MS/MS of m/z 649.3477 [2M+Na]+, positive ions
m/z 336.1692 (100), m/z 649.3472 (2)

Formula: C18H23N3O2. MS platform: Bruker timsTOF Pro 2. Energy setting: 20 eV. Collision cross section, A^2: 267.6.
